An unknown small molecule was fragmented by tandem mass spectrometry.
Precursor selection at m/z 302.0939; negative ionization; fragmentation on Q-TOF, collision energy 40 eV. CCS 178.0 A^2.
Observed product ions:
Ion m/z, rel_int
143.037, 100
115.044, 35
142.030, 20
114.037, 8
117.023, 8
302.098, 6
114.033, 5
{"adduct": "[M-H]-", "neutral_mass": "303.1008", "precursor_ion": "C18H12N3O2-", "fragments": "143.037 C9H5NO-, 142.030 C9H4NO-, 117.023 C7H3NO-, 115.044 C8H5N-, 114.037 C8H4N-", "formula": "C18H13N3O2", "rdbe": "14", "groups": "amide, methoxy, nitrile, benzene ring, pyridine", "smiles": "COc1ccc2nc(C(=O)Nc3ccc(C#N)cc3)ccc2c1"}
